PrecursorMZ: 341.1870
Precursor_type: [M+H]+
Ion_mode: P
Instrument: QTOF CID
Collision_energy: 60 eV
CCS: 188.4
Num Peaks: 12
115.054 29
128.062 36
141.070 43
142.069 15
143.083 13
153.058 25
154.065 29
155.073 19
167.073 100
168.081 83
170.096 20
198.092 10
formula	C20H24N2O3
smiles	COCC1CC(OC)CN1C(=O)c1cncc(-c2cccc(C)c2)c1
name	3-[(2S,4R)-4-methoxy-2-(methoxymethyl)pyrrolidine-1-carbonyl]-5-(3-methylphenyl)pyridine
